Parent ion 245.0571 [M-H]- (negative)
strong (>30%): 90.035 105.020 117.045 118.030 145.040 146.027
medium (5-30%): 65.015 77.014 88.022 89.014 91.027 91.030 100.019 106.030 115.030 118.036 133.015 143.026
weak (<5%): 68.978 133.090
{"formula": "C12H10N2O4", "fragments": "145.040 C8H5N2O-, 143.026 C8H3N2O-, 77.014 C4HN2-", "smiles": "c12ccc(-c3cc(C(=O)O)n[nH]3)cc1OCCO2", "instrument": "Bruker timsTOF Pro 2", "collision_energy": "60 eV", "ccs": "158.1"}
